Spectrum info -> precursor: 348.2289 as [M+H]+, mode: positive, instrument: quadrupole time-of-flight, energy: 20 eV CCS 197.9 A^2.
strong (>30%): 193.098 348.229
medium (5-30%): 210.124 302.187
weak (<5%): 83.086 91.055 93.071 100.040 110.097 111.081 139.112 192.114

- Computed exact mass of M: 347.2209
- Write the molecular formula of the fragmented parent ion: C19H30N3O3+
- What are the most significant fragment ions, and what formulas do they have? 302.187 C17H24N3O2+, 210.124 C10H16N3O2+, 193.098 C10H13N2O2+
- What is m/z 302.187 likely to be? C17H24N3O2+
- What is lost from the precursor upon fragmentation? C2H6O (ethanol) to 302.187
- So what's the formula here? C19H29N3O3
- Double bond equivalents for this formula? 7
- Can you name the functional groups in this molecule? amide
- Canonical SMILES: C1C(NC(=O)CCc2nnc(C3CCCC3)o2)C2(CCC2)C1OCC
